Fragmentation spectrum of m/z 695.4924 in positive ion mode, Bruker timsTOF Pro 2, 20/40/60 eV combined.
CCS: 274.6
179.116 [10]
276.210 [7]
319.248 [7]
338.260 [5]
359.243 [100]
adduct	[2M+Na]+
neutral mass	336.2525
formula	C18H32N4O2
smiles	CCc1c(C(=O)N2CC(C)N(CCO)C(C)C2)cnn1CC(C)C
